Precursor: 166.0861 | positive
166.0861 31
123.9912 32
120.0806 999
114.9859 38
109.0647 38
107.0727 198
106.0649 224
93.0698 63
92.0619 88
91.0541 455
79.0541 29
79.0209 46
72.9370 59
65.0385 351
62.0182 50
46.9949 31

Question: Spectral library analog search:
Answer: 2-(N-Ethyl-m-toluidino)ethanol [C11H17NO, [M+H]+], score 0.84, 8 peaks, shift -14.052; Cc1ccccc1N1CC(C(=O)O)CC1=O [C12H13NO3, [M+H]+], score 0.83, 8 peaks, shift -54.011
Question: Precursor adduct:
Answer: [M+H]+
Question: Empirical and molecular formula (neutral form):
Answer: C9H11NO2
Question: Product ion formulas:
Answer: 120.0806 C8H10N+; 107.0727 C7H9N+; 106.0649 C7H8N+; 93.0698 C7H9+; 92.0619 C7H8+; 91.0541 C7H7+
Question: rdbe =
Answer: 5
Question: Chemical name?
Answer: p-Tolylamino-acetic acid
Question: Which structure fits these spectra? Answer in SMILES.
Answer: Cc1ccc(NCC(=O)O)cc1
Question: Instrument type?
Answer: Orbitrap ID-X, MSn scans merged into one pseudo-MS2
Question: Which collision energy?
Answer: NCE 20/30/40/60 merged
